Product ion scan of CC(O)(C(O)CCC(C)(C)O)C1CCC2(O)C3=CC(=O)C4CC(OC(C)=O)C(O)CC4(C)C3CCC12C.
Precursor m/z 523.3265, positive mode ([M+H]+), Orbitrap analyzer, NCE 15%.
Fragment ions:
99.0800 (167), 143.1060 (221), 165.1272 (85), 285.1847 (124), 345.2063 (414), 353.2108 (228), 391.2629 (101), 409.2742 (319), 413.2327 (999), 427.2847 (626), 445.2943 (146), 463.3054 (82), 469.2949 (563), 487.3055 (677), 505.3172 (100), 523.3262 (137)
